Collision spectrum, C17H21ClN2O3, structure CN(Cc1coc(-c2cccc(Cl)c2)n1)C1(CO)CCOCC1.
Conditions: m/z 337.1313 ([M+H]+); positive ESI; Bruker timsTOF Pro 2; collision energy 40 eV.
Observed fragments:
#Peak m/z	norm. int.	ion
137.016	100
192.022	44	C10H7ClNO+
164.027	40	C9H7ClN+
97.065	7	C6H9O+
102.047	3
223.063	3	C11H12ClN2O+
79.055	2	C6H7+
